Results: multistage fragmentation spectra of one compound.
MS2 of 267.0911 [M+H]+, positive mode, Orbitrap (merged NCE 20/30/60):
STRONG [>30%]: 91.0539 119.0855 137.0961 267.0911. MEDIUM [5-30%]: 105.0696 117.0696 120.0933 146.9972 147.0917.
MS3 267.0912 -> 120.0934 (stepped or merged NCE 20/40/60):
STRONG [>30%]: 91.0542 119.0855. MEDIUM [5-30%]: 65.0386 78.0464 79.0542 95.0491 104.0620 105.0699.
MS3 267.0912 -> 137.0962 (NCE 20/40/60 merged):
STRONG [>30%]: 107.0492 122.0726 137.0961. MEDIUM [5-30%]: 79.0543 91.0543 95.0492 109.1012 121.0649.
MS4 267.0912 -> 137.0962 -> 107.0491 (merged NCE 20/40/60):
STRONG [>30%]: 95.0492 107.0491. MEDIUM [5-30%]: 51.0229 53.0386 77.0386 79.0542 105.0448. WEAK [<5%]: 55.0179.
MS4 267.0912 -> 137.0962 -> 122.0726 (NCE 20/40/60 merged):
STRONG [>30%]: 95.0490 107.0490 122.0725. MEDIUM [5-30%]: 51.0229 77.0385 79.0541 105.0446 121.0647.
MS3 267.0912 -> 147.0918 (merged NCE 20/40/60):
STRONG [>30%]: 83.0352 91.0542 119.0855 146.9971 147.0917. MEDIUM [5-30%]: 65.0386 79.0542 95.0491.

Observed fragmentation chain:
C11H15N4O2S+ -(C2H3N4O2S)-> C9H12+
1. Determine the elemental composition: C11H14N4O2S
2. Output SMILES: Cc1cc(C)c(S(=O)(=O)Nc2ncn[nH]2)c(C)c1
